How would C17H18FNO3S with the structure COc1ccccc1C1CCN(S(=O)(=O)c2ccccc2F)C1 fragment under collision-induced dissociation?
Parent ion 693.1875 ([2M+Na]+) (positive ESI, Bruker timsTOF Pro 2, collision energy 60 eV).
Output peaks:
```
(109.103, 7) C8H13+
(147.063, 5)
(204.104, 9)
(358.088, 100) C17H18FNNaO3S+
```
Collision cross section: 250.7
